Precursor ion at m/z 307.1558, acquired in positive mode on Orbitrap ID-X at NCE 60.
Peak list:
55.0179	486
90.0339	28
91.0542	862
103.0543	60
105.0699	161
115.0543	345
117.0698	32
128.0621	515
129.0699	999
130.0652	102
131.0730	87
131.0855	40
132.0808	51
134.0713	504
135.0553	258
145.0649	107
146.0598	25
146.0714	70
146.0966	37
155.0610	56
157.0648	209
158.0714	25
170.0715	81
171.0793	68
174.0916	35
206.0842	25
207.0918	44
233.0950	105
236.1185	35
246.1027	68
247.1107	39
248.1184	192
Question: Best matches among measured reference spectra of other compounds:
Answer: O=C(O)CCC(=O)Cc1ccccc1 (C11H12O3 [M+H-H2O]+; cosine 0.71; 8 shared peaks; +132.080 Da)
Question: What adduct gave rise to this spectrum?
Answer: [M+H]+
Question: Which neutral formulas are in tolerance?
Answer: C18H18N4O (+1.5 ppm), C8H16F2N10O (+2.8 ppm), C10H22N6O3S (+3.6 ppm), C17H23ClN2O (-4.5 ppm); 14 CHNOPSFCl formulas within 5 ppm
Question: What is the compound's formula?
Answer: C18H18N4O
Question: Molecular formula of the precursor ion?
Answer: C18H19N4O+
Question: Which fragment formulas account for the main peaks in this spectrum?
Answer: 134.0713 C7H8N3+; 129.0699 C10H9+; 128.0621 C10H8+; 91.0542 C7H7+; 55.0179 C3H3O+
Question: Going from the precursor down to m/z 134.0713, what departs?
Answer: C11H11NO
Question: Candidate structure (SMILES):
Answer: Cc1cc(NC2CCC(=O)NC2c2ccccc2)ncc1C#N
